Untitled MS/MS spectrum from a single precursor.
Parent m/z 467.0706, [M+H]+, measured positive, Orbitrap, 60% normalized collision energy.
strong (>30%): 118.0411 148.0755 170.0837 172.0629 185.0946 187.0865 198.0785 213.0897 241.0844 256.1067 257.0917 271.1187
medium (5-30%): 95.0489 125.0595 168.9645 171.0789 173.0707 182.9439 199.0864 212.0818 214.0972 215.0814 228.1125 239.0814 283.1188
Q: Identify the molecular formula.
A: C22H19BrN4O3
Q: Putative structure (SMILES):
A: COc1cccc(-n2nc3c(=O)n(CC(=O)c4ccc(Br)cc4)nc(C)c3c2C)c1
